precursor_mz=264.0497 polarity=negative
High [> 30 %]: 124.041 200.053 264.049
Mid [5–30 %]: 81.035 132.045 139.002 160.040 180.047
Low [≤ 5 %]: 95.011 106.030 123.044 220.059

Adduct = [M-H]-
Formula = C10H10F3NO4
Smiles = Cc1ccc(C(=O)NC(CC(=O)O)C(F)(F)F)o1
Name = 4,4,4-trifluoro-3-[(5-methylfuran-2-yl)formamido]butanoic acid
Instrument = Bruker timsTOF Pro 2
Collision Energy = 20/40/60 eV combined
Ccs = 154.7
